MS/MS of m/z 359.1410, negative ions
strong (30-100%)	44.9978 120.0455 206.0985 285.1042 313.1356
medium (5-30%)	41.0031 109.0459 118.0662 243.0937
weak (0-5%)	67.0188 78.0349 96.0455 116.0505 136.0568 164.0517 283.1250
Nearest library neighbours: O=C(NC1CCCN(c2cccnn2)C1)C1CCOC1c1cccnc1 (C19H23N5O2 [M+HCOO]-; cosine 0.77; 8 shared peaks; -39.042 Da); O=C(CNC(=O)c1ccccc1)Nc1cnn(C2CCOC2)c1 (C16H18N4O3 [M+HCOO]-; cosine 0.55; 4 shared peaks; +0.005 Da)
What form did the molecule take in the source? [M+HCOO]-
Formulas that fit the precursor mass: C18H19FN2O2 (-0.8 ppm), C10H21ClF2N6O (-1.7 ppm), C12H25Cl2FN4 (-3.9 ppm); 22 CHNOPSFCl formulas within 5 ppm
Provide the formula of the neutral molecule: C18H19FN2O2
Formula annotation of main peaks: 313.1356 C18H18FN2O2-, 285.1042 C16H14FN2O2-, 243.0937 C14H12FN2O-, 206.0985 C12H13FNO-, 120.0455 C7H6NO-, 118.0662 C8H8N-, 109.0459 C7H6F-, 41.0031 C2HO-
Canonical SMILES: Cc1ccc(CNC(=O)C2CCOC2c2ccncc2)cc1F
Instrument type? Orbitrap ID-X, MSn scans merged into one pseudo-MS2
CE: stepped or merged NCE 15/20/40/60
